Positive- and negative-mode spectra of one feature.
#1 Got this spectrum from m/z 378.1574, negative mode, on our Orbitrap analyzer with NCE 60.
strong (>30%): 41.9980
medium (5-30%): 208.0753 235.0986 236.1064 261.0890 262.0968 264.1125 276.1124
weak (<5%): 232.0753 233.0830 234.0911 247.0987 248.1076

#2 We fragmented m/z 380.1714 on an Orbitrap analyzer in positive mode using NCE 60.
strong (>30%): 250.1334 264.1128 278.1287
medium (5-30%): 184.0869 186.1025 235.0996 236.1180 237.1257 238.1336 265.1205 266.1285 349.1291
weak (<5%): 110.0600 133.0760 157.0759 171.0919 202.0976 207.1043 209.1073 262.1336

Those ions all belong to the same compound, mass 379.1647 from 378.1574 as [M-H]-; 379.1641 from 380.1714 as [M+H]+.
Question: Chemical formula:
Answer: C20H21N5O3
Question: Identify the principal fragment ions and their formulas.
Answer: from the [M-H]- precursor, 247.0987 C15H11N4-; 235.0986 C14H11N4-; 41.9980 CNO-
Question: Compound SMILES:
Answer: CNC(=O)NC(=O)Cn1c2c(c(=O)n3nc(-c4cccc(C)c4)cc13)CCC2
